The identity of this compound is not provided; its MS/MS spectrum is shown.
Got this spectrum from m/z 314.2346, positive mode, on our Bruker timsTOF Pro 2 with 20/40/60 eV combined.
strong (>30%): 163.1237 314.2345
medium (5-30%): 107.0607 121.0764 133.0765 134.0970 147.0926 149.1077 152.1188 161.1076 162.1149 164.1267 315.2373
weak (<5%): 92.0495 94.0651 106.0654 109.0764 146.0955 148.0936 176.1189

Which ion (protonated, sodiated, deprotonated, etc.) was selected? [M+H]+. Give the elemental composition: C18H27N5. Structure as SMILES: C1CCN(c2ccc(CNC(CC)c3cnn(CC)c3)cn2)C1.
